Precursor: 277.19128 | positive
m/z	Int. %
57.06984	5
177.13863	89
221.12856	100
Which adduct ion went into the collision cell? [M+H]+. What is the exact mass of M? 276.1838. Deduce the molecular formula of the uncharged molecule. C16H24N2O2. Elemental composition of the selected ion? C16H25N2O2+. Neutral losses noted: C4H8 (butene) to 221.12856; C5H8O2 (a Boc group, as isobutene + CO2) to 177.13863. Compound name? 1-BOC-3-BENZYLPIPERAZINE. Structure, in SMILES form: CC(C)(C)OC(=O)N1CCNC(Cc2ccccc2)C1. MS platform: Orbitrap ID-X. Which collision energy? 15% (normalized).
